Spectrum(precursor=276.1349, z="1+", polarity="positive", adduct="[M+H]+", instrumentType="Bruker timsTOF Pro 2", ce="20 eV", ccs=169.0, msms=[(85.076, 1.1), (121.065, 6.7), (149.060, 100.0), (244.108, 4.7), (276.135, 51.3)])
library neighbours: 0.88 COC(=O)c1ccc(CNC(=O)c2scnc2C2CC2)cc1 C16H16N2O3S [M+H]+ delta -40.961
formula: C14H17N3O3
fragments: 244.108 C13H14N3O2+, 149.060 C9H9O2+, 121.065 C8H9O+
name: methyl 4-({[5-(propan-2-yl)-1,3,4-oxadiazol-2-yl]amino}methyl)benzoate
smiles: c1(CNc2nnc(C(C)C)o2)ccc(C(=O)OC)cc1
